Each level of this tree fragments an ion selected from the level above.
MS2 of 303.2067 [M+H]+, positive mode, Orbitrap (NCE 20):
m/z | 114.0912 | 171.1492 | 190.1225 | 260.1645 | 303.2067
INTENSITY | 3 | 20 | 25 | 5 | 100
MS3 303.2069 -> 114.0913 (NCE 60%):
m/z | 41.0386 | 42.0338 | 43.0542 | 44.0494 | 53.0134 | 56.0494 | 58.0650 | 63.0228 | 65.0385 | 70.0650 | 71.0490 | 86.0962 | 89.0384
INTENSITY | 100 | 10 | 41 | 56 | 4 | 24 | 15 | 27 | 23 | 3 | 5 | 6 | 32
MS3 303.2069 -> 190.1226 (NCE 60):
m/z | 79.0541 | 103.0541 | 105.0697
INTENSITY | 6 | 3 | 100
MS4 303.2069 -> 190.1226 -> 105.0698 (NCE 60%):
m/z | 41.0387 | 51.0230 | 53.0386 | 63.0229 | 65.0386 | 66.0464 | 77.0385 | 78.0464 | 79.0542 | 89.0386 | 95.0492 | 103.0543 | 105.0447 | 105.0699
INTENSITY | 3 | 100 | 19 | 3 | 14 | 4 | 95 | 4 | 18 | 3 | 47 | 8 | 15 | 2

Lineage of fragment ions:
C18H27N2O2+ -(C12H15NO)-> C6H12NO+
C18H27N2O2+ -(C6H11NO)-> C12H16NO+ -(C4H7NO)-> C8H9+
Q: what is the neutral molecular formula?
C18H26N2O2
Molecular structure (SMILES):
Cc1cccc(CC(=O)N2CCCN(C3CCOC3)CC2)c1
